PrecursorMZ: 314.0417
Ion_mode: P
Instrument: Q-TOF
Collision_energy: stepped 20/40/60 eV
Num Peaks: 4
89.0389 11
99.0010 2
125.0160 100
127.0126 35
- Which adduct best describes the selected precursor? [M+H]+
- Anyone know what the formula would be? C14H13ClFNO2S
- Can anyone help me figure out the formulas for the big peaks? 89.0389 C7H5+
- Structure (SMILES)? c1ccc(CN(C)S(=O)(=O)c2cccc(F)c2)c(Cl)c1
- So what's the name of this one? N-[(2-chlorophenyl)methyl]-3-fluoro-N-methylbenzene-1-sulfonamide
